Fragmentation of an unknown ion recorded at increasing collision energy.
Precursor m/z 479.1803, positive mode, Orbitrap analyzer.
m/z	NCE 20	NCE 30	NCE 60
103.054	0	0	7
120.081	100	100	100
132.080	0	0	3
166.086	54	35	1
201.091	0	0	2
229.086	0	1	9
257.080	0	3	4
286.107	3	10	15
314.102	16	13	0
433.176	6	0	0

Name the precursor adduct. [M+H]+
Product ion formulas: 314.102 C17H16NO5+; 286.107 C16H16NO4+; 166.086 C9H12NO2+; 120.081 C8H10N+
Which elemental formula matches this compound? C26H26N2O7
Structural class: Organic acids and derivatives / Carboxylic acids and derivatives
Top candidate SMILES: O=C(COc1ccc2c3c(c(=O)oc2c1)CCCC3)NCC(=O)NC(Cc1ccccc1)C(=O)O
Exam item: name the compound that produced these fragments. EiM07-17378
